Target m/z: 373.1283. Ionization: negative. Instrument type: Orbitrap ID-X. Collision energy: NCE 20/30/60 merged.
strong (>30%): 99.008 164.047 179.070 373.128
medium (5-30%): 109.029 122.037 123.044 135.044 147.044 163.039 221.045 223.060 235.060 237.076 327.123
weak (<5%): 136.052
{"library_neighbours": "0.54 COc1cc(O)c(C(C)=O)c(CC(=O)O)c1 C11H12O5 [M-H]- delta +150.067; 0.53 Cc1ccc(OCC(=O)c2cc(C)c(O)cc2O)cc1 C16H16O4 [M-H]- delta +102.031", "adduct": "[M-H]-", "candidate_formulas": "C9H15F5N10O (+1.4 ppm), C15H29Cl2FN2OS (-1.6 ppm), C20H22O7 (-2.6 ppm), C12H24ClFN4O6 (-3.4 ppm); 56 CHNOPSFCl formulas within 5 ppm", "formula": "C20H22O7", "np_class": "Shikimates and Phenylpropanoids / Lignans", "groups": "lactone; phenol; alcohol; methoxy; benzene ring", "smiles": "c1(O)ccc(CC2COC(=O)C2(O)Cc2ccc(O)c(OC)c2)cc1OC"}
